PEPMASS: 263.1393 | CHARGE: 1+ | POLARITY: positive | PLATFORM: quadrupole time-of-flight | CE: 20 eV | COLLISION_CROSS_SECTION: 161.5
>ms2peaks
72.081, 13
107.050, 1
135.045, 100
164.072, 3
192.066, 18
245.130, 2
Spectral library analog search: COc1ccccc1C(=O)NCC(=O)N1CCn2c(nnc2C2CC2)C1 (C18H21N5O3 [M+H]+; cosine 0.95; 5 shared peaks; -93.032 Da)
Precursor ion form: [M+H]+
Deduce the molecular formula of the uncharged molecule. C14H18N2O3
Write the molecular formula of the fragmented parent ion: C14H19N2O3+
Which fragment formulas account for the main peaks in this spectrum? 192.066 C10H10NO3+; 135.045 C8H7O2+; 72.081 C4H10N+
Proposed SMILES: COc1ccc(C(=O)NCC(=O)N2CCCC2)cc1
